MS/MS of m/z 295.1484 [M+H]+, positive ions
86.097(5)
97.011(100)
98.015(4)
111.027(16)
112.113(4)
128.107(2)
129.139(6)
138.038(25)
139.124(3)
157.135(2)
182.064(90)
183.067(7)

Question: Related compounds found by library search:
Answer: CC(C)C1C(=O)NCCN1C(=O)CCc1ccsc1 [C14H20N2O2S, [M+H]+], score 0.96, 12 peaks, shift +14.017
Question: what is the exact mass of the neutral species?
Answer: 294.1402
Question: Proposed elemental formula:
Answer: C15H22N2O2S
Question: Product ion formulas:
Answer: 182.064 C9H12NOS+; 138.038 C7H8NS+; 129.139 C7H17N2+; 112.113 C7H14N+; 111.027 C6H7S+; 97.011 C5H5S+; 86.097 C5H12N+
Question: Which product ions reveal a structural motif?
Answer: 86.097 = leucine/isoleucine immonium
Question: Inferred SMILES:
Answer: CC(C)CC1C(=O)NCCN1C(=O)CCc1ccsc1
Question: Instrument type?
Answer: Bruker timsTOF Pro 2
Question: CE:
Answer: 40 eV
Question: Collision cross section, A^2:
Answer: 170.7
